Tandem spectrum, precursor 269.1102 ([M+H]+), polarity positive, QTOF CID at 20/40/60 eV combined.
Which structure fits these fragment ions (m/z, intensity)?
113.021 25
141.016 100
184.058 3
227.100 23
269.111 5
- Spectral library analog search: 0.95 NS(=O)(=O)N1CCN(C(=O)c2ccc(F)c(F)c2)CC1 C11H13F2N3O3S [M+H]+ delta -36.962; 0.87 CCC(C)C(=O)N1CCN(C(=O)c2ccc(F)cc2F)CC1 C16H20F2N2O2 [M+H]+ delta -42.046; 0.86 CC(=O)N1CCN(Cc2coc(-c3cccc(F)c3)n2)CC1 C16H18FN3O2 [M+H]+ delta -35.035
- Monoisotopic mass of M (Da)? 268.1023
- Possible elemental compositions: C13H14F2N2O2 (+2.2 ppm), C11H19F2O3P (-4.0 ppm), C6H11F3N8O (+8.0 ppm), C7H17ClN6O3 (-8.0 ppm); 20 CHNOPSFCl formulas within 10 ppm
- Neutral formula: C13H14F2N2O2
- Peak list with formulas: 227.100 C11H13F2N2O+; 141.016 C7H3F2O+; 113.021 C6H3F2+
- Structure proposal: CC(=O)N1CCN(C(=O)c2ccc(F)cc2F)CC1
